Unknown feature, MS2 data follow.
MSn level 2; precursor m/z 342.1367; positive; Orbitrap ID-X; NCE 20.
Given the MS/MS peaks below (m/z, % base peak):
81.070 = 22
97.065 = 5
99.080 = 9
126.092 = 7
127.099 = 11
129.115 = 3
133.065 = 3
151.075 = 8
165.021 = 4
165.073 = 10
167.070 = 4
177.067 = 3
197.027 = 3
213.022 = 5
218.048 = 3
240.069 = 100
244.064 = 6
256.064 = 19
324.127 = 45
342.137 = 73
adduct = [M+H]+
formula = C16H23NO5S
groups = carboxylic acid, sulfonamide, benzene ring
smiles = Cc1cc(C(=O)O)cc(S(=O)(=O)N(C)CC2CCCOC2)c1C
